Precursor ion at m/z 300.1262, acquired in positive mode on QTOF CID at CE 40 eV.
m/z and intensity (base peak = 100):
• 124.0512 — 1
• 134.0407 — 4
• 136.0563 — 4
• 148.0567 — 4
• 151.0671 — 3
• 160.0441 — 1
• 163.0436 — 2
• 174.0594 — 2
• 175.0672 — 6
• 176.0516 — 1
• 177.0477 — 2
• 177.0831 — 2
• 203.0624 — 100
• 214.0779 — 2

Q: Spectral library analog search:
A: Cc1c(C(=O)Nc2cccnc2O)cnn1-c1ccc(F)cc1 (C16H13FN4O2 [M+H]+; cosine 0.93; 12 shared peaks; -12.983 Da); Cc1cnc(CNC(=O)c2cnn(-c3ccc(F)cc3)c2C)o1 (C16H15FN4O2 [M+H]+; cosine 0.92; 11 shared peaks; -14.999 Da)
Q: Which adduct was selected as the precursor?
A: [M+H]+
Q: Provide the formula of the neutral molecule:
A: C15H14FN5O
Q: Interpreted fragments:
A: 203.0624 C11H8FN2O+; 175.0672 C10H8FN2+
Q: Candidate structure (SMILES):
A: Cc1c(C(=O)Nc2cnn(C)c2)cnn1-c1ccc(F)cc1
